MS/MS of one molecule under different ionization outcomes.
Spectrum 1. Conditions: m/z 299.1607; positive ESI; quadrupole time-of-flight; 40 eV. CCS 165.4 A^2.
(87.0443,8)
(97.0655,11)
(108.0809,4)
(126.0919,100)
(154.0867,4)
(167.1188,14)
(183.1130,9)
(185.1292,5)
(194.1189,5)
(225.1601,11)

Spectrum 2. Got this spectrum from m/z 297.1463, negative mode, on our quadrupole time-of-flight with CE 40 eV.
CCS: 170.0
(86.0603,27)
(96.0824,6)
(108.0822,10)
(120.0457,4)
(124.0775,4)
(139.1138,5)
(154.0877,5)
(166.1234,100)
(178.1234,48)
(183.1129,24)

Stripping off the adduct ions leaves 298.1534 from 299.1607 as [M+H]+, 298.1536 from 297.1463 as [M-H]-.
1. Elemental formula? C14H22N2O5
2. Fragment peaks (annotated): from the [M+H]+ precursor, 225.1601 C12H21N2O2+, 183.1130 C9H15N2O2+, 167.1188 C9H15N2O+, 126.0919 C7H12NO+, 97.0655 C6H9O+
3. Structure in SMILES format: CNC(=O)C12CCOCC1CN(C(=O)C(C)(C)C(=O)O)C2
